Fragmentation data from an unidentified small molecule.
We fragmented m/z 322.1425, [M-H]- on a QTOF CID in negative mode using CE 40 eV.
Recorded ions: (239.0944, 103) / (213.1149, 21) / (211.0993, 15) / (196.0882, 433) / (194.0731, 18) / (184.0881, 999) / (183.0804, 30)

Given [M-H]-, one obtains M = 322.1425 + 1.0073 = 323.1498 Da.
Of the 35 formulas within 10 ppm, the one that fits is C16H17N7O (+1.0 ppm, RDBE 12).
Observed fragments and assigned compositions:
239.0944 C13H11N4O-, loss of C3H5N3
196.0882 C12H10N3-, loss of C4H6N4O
184.0881 C11H10N3-, loss of C5H6N4O
Bond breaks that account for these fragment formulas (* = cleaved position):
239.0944 *C(=O)N1CCCC1c1nc(-c2ccccc2)n[nH]1
196.0882 *CCCC(*)c1nc(-c2ccccc2)n[nH]1
184.0881 *CCC(*)c1nc(-c2ccccc2)n[nH]1
Answer: C16H17N7O, Cn1nncc1C(=O)N1CCCC1c1nc(-c2ccccc2)n[nH]1
